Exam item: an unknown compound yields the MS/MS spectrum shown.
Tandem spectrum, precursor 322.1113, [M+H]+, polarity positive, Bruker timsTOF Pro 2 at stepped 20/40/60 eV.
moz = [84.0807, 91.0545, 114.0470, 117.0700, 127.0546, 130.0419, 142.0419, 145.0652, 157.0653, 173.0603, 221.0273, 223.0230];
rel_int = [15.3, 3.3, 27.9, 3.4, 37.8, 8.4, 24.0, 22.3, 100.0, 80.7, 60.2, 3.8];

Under [M+H]+, neutral M equals 322.1113 - 1.0073 = 321.1040 Da.
Of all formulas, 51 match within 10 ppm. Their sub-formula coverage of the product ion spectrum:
C14H13F2N5O2 +0.9 ppm, 99%
C16H19NO4S +1.7 ppm, 99%
C9H14ClF2N9 +3.6 ppm, 99%
No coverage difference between C16H19NO4S and C14H13F2N5O2 was observed; formula = C16H19NO4S (+1.7 ppm, RDBE 8).
Assigned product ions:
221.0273 C11H9O3S+, loss of C5H11NO
157.0653 C11H9O+, loss of C5H11NO3S
145.0652 C10H9O+, loss of C6H11NO3S
142.0419 C10H6O+, loss of C6H14NO3S
127.0546 C10H7+, loss of C6H13NO4S
114.0470 C9H6+, loss of C7H14NO4S
84.0807 C5H10N+, loss of C11H10O4S
Substructure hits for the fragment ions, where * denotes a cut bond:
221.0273 *S(=O)(=O)c1ccc(OC)c2ccccc12
157.0653 *c1ccc(OC)c2ccccc12
145.0652 *Oc1ccc(*)c2ccccc12
142.0419 *Oc1ccc(*)c2ccccc12
Output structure COc1ccc(S(=O)(=O)NCC2CCCO2)c2ccccc12, formula C16H19NO4S.
